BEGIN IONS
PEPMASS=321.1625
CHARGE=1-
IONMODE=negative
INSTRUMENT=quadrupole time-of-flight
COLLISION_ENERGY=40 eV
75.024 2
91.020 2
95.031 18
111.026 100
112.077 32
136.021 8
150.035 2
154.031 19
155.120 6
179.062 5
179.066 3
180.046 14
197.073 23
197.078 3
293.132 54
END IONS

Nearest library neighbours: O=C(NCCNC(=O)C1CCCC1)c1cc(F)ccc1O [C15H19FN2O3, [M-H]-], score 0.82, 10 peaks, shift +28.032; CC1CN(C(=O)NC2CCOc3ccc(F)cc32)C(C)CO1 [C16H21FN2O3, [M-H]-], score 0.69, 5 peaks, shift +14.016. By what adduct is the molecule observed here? [M-H]-. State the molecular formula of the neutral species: C17H23FN2O3. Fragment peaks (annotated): 293.132 C15H18FN2O3-; 197.073 C9H10FN2O2-; 154.031 C7H5FNO2-; 112.077 C6H10NO-; 111.026 C6H4FO-. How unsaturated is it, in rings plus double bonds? 7. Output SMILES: CCOc1c(F)cccc1C(=O)NCCNC(=O)C1CCCC1. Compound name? N-[2-(cyclopentylformamido)ethyl]-2-ethoxy-3-fluorobenzamide.
